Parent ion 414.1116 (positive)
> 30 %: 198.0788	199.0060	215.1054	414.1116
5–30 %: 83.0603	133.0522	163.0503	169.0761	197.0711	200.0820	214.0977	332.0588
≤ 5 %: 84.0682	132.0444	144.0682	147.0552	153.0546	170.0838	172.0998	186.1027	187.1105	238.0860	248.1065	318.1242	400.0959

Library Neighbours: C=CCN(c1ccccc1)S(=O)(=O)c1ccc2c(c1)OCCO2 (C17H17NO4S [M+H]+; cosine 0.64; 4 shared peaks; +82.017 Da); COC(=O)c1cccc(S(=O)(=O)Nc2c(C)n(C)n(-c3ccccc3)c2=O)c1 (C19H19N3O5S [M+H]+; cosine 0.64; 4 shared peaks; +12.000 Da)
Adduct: [M+H]+
Formula: C20H19N3O5S
Fragments: 214.0977 C12H12N3O+; 199.0060 C8H7O4S+; 83.0603 C4H7N2+
Groups: ester; methoxy; aniline nitrogen; sulfonamide; benzene ring
Smiles: COC(=O)c1ccc(S(=O)(=O)Nc2ccccc2Cc2nc(C3CC3)no2)cc1
Instrument: Orbitrap ID-X
Collision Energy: 20% (normalized)
